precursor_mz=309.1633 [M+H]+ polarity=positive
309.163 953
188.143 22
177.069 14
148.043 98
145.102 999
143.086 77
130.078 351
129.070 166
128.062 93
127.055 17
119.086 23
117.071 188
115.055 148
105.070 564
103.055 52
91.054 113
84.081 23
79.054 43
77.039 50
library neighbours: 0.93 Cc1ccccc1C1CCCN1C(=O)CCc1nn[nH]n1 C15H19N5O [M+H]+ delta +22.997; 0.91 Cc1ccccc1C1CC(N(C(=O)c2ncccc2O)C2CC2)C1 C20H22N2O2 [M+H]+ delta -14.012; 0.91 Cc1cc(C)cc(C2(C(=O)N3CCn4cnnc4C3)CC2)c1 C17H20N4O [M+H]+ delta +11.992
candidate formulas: C16H24N2O2S (+0.6 ppm), C9H24N8S2 (-1.7 ppm), C9H21FN8OS (+5.6 ppm), C13H23ClF2N4 (-6.2 ppm); 27 CHNOPSFCl formulas within 10 ppm
formula: C16H24N2O2S
fragments: 145.102 C11H13+, 130.078 C10H10+, 105.070 C8H9+
diagnostic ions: 91.054 = benzyl/tropylium, 77.039 = phenyl
smiles: C1(C(NCCN2CCCS2(=O)=O)c2ccc(C)cc2)CC1
instrument: Bruker timsTOF Pro 2
collision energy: 20/40/60 eV combined
ccs: 175.2
